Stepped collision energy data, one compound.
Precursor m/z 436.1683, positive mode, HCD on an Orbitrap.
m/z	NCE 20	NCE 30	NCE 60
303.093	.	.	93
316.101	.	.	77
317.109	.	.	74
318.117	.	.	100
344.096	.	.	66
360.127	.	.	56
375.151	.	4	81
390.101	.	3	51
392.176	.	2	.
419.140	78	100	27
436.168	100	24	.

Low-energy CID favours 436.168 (C24H23FN3O4+), whereas high-energy CID favours 318.117 (C20H15FN2O+).
1. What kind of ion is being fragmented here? [M+H]+
2. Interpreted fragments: 419.140 C24H20FN2O4+, 390.101 C22H15FN2O4+, 375.151 C23H20FN2O2+, 360.127 C22H17FN2O2+, 344.096 C21H13FN2O2+, 318.117 C20H15FN2O+, 317.109 C20H14FN2O+, 316.101 C20H13FN2O+
3. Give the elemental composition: C24H22FN3O4
4. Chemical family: Alkaloids and derivatives > Camptothecins
5. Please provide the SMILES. OC1(CC)C(=O)OCc2c1cc1n(c2=O)Cc2c-1nc1cc(F)c(C)c3c1c2C(N)CC3
6. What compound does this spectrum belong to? Exatecan
